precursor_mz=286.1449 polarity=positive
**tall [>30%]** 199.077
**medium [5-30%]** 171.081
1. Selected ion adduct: [M+H]+
2. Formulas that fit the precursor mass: C14H20FNO4 (0.0 ppm), C9H21ClFN5O2 (+3.0 ppm), C17H19NO3 (+4.0 ppm), C11H21F2NO5 (-4.1 ppm), C11H20N5O2P (+7.6 ppm); 23 CHNOPSFCl formulas within 10 ppm
3. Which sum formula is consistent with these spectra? C17H19NO3
4. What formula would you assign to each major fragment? 199.077 C13H11O2+; 171.081 C12H11O+
5. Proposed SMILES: COC(=O)C(NC1CCOC1)c1ccc2ccccc2c1
6. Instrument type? Bruker timsTOF Pro 2
7. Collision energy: 20 eV
8. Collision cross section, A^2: 169.7
